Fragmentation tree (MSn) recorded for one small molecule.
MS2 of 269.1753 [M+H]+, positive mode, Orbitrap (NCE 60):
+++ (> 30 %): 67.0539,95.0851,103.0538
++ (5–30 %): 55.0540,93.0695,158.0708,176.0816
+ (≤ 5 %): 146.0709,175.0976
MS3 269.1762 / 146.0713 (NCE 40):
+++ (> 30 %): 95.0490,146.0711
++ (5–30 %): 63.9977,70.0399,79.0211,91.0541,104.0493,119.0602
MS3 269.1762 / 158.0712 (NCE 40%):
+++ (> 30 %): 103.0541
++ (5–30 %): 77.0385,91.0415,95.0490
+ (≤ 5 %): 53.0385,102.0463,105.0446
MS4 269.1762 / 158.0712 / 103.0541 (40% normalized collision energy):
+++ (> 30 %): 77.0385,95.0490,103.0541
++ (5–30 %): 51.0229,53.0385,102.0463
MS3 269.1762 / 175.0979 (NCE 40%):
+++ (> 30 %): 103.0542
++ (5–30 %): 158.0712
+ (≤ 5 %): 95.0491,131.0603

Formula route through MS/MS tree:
C16H21N4+, minus C8H13N gives C8H8N3+
C16H21N4+, minus C7H13N gives C9H8N3+, minus CHN3 gives C8H7+
C16H21N4+, minus C7H10 gives C9H11N4+
{"formula": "C16H20N4", "smiles": "c1ccc(-n2cnc(CNC3CC4CCC3C4)n2)cc1"}
